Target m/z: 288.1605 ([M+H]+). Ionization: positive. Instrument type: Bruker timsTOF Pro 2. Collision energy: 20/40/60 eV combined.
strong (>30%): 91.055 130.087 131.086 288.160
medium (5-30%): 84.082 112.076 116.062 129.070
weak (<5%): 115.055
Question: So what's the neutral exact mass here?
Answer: 287.1521
Question: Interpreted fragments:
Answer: 131.086 C10H11+; 130.087 C6H12NO2+; 91.055 C7H7+
Question: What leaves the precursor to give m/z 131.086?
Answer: C7H11NO3
Question: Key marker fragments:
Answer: 91.055 = benzyl/tropylium
Question: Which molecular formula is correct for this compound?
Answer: C17H21NO3
Question: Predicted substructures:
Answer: carboxylic acid; amide; benzene ring; pyrrolidine
Question: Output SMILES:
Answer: CC1(C(=O)O)CCN(C(=O)C2CCCc3ccccc32)C1
Question: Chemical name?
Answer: 3-methyl-1-(1,2,3,4-tetrahydronaphthalene-1-carbonyl)pyrrolidine-3-carboxylic acid
